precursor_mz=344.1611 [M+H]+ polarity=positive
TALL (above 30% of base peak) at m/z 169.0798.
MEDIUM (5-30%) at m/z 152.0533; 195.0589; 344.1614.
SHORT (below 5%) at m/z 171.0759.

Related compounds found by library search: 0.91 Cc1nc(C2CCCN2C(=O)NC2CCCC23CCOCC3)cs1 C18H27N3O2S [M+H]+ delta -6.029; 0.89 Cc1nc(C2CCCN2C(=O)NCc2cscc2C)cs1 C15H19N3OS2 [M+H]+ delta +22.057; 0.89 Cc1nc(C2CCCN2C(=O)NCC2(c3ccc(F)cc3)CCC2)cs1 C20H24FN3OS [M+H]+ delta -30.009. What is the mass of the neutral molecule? 343.1530. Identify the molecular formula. C16H23F2N3OS. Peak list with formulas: 195.0589 C9H11N2OS+, 169.0798 C8H13N2S+, 152.0533 C8H10NS+. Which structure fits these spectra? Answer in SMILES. C1CC(F)(F)CCC1CNC(=O)N1CCCC1c1csc(C)n1. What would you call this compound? (2R)-N-[(4,4-difluorocyclohexyl)methyl]-2-(2-methyl-1,3-thiazol-4-yl)pyrrolidine-1-carboxamide. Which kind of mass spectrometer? Bruker timsTOF Pro 2. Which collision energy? 20 eV. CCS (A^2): 181.9.
